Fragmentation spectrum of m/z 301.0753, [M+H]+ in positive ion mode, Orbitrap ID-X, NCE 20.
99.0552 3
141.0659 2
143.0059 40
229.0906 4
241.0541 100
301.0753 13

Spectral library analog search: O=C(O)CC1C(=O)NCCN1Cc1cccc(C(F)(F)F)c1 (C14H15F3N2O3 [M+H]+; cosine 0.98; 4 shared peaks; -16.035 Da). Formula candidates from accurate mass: C13H14ClFN2O3 (+1.1 ppm), C9H7F3N8O (-4.9 ppm), C16H13ClN2O2 (+4.9 ppm); 27 CHNOPSFCl formulas within 5 ppm. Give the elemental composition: C13H14ClFN2O3. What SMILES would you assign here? O=C(O)CC1C(=O)NCCN1Cc1ccc(F)cc1Cl.
